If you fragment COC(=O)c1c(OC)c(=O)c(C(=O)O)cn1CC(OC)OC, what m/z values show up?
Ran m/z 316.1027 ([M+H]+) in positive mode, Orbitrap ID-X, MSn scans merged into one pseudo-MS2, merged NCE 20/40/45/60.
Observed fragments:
  MZ 316.103 INT 59 (C13H18NO8+)
  MZ 298.092 INT 17 (C13H16NO7+)
  MZ 228.050 INT 5 (C9H10NO6+)
  MZ 214.035 INT 79 (C8H8NO6+)
  MZ 196.024 INT 13 (C8H6NO5+)
  MZ 178.014 INT 3 (C8H4NO4+)
  MZ 171.016 INT 25
  MZ 154.013 INT 7
  MZ 153.006 INT 8
  MZ 150.019 INT 19 (C7H4NO3+)
  MZ 134.995 INT 3
  MZ 89.059 INT 29 (C4H9O2+)
  MZ 79.005 INT 5
  MZ 75.044 INT 5 (C3H7O2+)
  MZ 67.005 INT 4
  MZ 59.049 INT 100 (C3H7O+)
  MZ 54.034 INT 6
  MZ 53.002 INT 11 (C3HO+)
  MZ 43.018 INT 5 (C2H3O+)
